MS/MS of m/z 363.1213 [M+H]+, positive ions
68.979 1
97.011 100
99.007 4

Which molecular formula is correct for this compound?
C15H23FN2O3S2
Q: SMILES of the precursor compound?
CCS(=O)(=O)CC(=O)N(C)CC1CC(F)CN1Cc1cccs1
Name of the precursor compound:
2-(ethanesulfonyl)-N-{[(2S,4S)-4-fluoro-1-[(thiophen-2-yl)methyl]pyrrolidin-2-yl]methyl}-N-methylacetamide
Instrument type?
Bruker timsTOF Pro 2
CE:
60 eV
CCS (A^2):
175.0
